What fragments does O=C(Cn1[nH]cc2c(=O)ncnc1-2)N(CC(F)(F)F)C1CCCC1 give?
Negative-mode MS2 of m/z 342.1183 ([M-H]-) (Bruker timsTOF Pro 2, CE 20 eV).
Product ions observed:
(342.1181, 1.000) [C14H15F3N5O2-]  (302.1056, 0.754) [C14H13FN5O2-]  (191.0376, 0.125)  (175.0262, 0.080) [C7H3N4O2-]  (282.1000, 0.073) [C14H12N5O2-]  (322.1119, 0.071) [C14H14F2N5O2-]  (171.0319, 0.035)  (254.1063, 0.023)
CCS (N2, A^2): 170.8
